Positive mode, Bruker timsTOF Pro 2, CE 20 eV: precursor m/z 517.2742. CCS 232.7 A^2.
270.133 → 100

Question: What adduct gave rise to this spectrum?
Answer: [2M+Na]+
Question: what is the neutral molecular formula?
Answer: C12H17N5O
